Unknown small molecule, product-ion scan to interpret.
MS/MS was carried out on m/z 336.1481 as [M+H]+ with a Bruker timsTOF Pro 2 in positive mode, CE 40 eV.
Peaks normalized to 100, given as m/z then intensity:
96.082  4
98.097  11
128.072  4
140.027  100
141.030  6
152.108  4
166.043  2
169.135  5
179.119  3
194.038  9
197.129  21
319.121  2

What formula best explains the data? C17H22ClN3O2. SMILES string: NCC1CCCN(C(=O)C2CC(=O)N(c3ccccc3Cl)C2)C1.
